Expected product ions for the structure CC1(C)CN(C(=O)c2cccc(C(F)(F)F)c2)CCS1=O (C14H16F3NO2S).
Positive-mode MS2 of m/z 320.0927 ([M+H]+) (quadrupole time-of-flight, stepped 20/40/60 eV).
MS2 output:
mz,Intensity,label
77.0055,0.14,C2H5OS+
95.0292,0.02,
102.0374,0.05,C4H8NS+
130.0689,0.21,C6H12NS+
145.0264,0.69,C7H4F3+
173.0218,1.00,C8H4F3O+
244.0948,0.44,C12H13F3NO+
320.0930,0.37,C14H17F3NO2S+
